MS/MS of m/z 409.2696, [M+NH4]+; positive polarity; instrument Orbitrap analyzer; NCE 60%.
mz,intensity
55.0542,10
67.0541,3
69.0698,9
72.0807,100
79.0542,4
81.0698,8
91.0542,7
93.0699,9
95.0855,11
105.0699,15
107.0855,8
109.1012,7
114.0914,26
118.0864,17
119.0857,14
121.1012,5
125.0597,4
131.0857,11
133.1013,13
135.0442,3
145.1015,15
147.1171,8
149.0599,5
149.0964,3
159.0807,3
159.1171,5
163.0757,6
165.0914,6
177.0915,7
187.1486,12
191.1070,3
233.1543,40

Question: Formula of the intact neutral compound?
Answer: C22H33NO5
Question: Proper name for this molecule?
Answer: Purpuride
Question: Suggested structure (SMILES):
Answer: CC(=O)NC(C(=O)OC1CCC(C)(C)C2CCC3=C(COC3=O)C12C)C(C)C
